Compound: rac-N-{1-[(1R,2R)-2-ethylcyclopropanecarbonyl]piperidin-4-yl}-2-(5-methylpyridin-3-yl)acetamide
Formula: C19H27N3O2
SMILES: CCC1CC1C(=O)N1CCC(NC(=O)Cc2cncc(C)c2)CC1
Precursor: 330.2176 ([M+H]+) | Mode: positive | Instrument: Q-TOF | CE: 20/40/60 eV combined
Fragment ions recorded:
above 30% of base peak:
330.2182 [C19H28N3O2+], 234.1606 [C13H20N3O+]
5-30%:
134.0605 [C8H8NO+], 151.0870 [C8H11N2O+], 84.0808 [C5H10N+], 97.0652 [C6H9O+], 107.0732 [C7H9N+], 106.0655 [C7H8N+]
below 5%:
101.1077 [C5H13N2+]
CCS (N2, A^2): 180.6
